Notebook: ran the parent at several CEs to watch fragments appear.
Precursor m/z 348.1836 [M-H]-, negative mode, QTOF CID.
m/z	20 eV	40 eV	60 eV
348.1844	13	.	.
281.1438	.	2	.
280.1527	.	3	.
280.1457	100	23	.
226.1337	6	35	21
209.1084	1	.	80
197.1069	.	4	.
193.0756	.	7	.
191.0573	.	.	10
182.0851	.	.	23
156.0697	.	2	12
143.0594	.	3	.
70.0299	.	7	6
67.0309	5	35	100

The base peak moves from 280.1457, C17H18N3O-, at the lowest energy to 67.0309, C3H3N2-, at the highest.
Fragments	280.1457 C17H18N3O-, 226.1337 C14H16N3-, 209.1084 C14H13N2-, 182.0851 C12H10N2-, 156.0697 C10H8N2-, 67.0309 C3H3N2-
Formula	C20H23N5O
Smiles	O=C(CCn1ccnc1)N1CCCCC1c1nc(-c2ccccc2)c[nH]1
